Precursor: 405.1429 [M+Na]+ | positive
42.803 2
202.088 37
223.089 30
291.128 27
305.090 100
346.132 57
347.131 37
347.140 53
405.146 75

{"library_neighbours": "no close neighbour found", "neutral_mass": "382.1529", "formula": "C21H22N2O5", "fragments": "347.140 C21H19N2O3+; 346.132 C21H18N2O3+; 305.090 C16H14N2NaO3+", "smiles": "Cc1ccc(N2CCCC2=O)c(C(=O)NCc2cccc(OCC(=O)O)c2)c1", "instrument": "Bruker timsTOF Pro 2", "collision_energy": "40 eV", "ccs": "187.1"}
